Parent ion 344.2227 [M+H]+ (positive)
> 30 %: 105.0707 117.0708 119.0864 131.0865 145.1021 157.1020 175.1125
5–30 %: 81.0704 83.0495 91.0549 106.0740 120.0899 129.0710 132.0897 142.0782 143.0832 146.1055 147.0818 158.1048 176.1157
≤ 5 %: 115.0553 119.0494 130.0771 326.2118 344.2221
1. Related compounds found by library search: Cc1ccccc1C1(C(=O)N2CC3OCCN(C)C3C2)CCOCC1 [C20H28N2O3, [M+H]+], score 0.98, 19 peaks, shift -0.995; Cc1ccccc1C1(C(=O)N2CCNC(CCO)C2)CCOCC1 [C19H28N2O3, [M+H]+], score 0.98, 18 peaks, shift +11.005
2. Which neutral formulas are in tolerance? C21H29NO3 (+2.0 ppm), C11H27F2N7O3 (+3.1 ppm), C16H30ClN5O (+4.5 ppm), C15H31F2NO5 (-4.7 ppm), C17H25N7O (+9.8 ppm); 20 CHNOPSFCl formulas within 10 ppm
3. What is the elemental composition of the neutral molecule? C21H29NO3
4. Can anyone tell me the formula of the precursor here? C21H30NO3+
5. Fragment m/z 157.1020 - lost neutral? C9H17NO3
6. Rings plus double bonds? 8
7. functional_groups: amide; benzene ring; morpholine
8. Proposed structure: Cc1ccccc1C1(C(=O)N2CCOC(C3CCC3)C2)CCOCC1
9. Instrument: Bruker timsTOF Pro 2
10. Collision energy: 40 eV
11. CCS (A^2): 176.8
